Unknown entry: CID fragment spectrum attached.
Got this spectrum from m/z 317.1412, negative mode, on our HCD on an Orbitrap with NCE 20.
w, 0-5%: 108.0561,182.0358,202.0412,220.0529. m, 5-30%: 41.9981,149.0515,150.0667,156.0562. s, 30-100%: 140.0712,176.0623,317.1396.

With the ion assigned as [M-H]-, the free molecule has mass 317.1412 + 1.0073 = 318.1485.
Candidate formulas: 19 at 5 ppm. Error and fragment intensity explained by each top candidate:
C16H19FN4O2 -2.3 ppm, 97%
C9H16F2N10O +2.6 ppm, 77%
C17H23N2O2P -3.9 ppm, 73%
C9H19FN10S -4.4 ppm, 65%
Formula C16H19FN4O2 matches the most product ion signal (-2.3 ppm, 9 rings plus double bonds).
With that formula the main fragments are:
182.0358 C10H4N3O-, loss of C6H14FNO
176.0623 C9H7FN3-, loss of C7H11NO2
156.0562 C9H6N3-, loss of C7H12FNO2
150.0667 C7H8N3O-, loss of C9H10FNO
140.0712 C7H10NO2-, loss of C9H8FN3
41.9981 CNO-, loss of C15H18FN3O; cyanate
Candidate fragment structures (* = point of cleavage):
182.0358 *C(=O)Nc1cnn(-c2ccccc2*)c1
176.0623 *Nc1cnn(-c2ccccc2F)c1
156.0562 *Nc1cnn(-c2ccccc2*)c1
140.0712 *C(=O)NC1CCC(O)CC1
Conclusion: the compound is O=C(Nc1cnn(-c2ccccc2F)c1)NC1CCC(O)CC1, formula C16H19FN4O2.
